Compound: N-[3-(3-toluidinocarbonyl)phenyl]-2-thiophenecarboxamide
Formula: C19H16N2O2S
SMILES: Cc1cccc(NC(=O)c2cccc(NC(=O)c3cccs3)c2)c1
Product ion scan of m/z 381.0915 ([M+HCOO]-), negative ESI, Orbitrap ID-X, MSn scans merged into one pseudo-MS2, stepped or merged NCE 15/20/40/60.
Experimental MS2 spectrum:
Strong (>30%)	82.996 [C4H3S-],251.082 [C15H11N2O2-],335.086 [C19H15N2O2S-]
Medium (5-30%)	41.998 [CNO-],92.050 [C6H6N-],118.030 [C7H4NO-]
